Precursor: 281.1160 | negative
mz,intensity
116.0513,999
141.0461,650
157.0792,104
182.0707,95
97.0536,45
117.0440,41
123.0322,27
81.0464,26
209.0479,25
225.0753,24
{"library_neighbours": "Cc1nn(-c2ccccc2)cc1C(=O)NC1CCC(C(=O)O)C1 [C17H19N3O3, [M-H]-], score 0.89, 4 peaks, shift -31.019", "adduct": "[M-H]-", "neutral_mass": "282.1229", "formula": "C14H14N6O", "fragments": "157.0792 C10H9N2-; 141.0461 C9H5N2-; 97.0536 C3H5N4-", "smiles": "c1(C(=O)Nc2nncn2C)cn(-c2ccccc2)nc1C", "instrument": "Bruker timsTOF Pro 2", "collision_energy": "60 eV", "ccs": "173.7"}
